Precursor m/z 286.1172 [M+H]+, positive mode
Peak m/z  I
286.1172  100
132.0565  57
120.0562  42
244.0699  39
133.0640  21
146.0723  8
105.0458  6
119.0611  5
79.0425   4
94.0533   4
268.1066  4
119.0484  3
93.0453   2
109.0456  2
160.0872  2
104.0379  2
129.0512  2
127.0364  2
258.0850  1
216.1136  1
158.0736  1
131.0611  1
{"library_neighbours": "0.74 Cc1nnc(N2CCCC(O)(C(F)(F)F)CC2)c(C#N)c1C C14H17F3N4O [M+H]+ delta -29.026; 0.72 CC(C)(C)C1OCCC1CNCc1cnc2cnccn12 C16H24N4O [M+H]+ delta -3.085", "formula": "C13H14F3N3O", "neutral_losses": "H2O (water) to 268.1066", "smiles": "N#Cc1cnccc1N1CCCC(O)(C(F)(F)F)CC1", "instrument": "Bruker timsTOF Pro 2", "collision_energy": "40 eV", "ccs": "160.4"}
